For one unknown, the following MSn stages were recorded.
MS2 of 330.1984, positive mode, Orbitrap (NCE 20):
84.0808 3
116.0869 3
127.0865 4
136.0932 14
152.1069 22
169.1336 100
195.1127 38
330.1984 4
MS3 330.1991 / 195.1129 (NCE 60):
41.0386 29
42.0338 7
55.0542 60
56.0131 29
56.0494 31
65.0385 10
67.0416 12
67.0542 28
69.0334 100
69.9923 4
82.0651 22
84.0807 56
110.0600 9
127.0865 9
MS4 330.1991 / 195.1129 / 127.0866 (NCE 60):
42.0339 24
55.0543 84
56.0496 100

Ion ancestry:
C16H26F2N3O2+, minus C6H11F2N gives C10H15N2O2+, minus C4H4O gives C6H11N2O+
ADDUCT: [M+H]+
FORMULA: C16H25F2N3O2
SMILES: O=C(NC1CCN(C(=O)C2CC2)CC1)NC1CCC(F)(F)CC1
